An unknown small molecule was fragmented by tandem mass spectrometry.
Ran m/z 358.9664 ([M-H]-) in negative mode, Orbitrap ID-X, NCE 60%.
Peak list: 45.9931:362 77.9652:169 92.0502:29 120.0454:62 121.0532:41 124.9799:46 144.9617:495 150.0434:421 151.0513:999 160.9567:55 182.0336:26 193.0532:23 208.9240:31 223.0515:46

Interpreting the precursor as [M-H]- gives M = 358.9664 + 1.0073, i.e. 359.9737 Da.
Exam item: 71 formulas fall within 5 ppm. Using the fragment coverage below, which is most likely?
C12H10ClN2O5PS +0.1 ppm, 98%
C13H10Cl2N2O4S -0.4 ppm, 100%
C10H12ClF2N2O2PS2 +0.7 ppm, 98%
C9H8ClF3N4O2S2 +2.1 ppm, 94%
C8H8F3N4O3PS2 +2.6 ppm, 94%
Tied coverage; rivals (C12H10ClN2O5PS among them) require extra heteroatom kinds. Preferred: C13H10Cl2N2O4S, -0.4 ppm, RDBE 9.
Main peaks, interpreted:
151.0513 C7H7N2O2-, loss of C6H2Cl2O2S
150.0434 C7H6N2O2-, loss of C6H3Cl2O2S
144.9617 C6H3Cl2-, loss of C7H6N2O4S
77.9652 NO2S-, loss of C13H9Cl2NO2
45.9931 NO2-, loss of C13H9Cl2NO2S
Fragments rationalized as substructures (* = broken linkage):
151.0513 *Nc1ccc([N+](=O)[O-])cc1C
150.0434 *Nc1ccc([N+](=O)[O-])cc1C
144.9617 *c1cc(Cl)ccc1Cl
77.9652 *NS(*)(=O)=O
This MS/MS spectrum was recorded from Cc1cc([N+](=O)[O-])ccc1NS(=O)(=O)c1cc(Cl)ccc1Cl, which has the formula C13H10Cl2N2O4S.
Caveat: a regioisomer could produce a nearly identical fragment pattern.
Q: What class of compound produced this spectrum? Sulfanilides
